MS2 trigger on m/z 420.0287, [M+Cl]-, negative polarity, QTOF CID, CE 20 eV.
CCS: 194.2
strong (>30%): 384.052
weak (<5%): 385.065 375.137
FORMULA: C16H17Cl2N3O4
NAME: 2,4-dichloro-N-{4-[3-(methoxymethyl)-1,2,4-oxadiazol-5-yl]oxan-4-yl}benzamide
SMILES: COCc1noc(C2(NC(=O)c3ccc(Cl)cc3Cl)CCOCC2)n1
